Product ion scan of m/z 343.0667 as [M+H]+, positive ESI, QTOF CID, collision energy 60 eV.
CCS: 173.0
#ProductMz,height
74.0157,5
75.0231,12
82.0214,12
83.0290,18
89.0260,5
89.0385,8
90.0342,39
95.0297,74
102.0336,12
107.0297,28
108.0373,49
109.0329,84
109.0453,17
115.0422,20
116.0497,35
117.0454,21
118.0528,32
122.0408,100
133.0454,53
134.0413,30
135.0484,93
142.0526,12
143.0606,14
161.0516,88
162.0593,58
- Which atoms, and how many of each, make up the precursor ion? C16H12FN4O2S+
- Top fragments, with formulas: 161.0516 C9H6FN2+; 143.0606 C9H7N2+; 142.0526 C9H6N2+; 118.0528 C7H6N2+; 109.0453 C7H6F+; 95.0297 C6H4F+; 90.0342 C6H4N+; 75.0231 C6H3+
- Formula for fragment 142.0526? C9H6N2+
- Neutral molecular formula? C16H11FN4O2S
- Inferred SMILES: c1c(S(=O)(=O)Nc2ccccc2C#N)cnn1-c1ccccc1F
- Identity: N-(2-cyanophenyl)-1-(2-fluorophenyl)-1H-pyrazole-4-sulfonamide
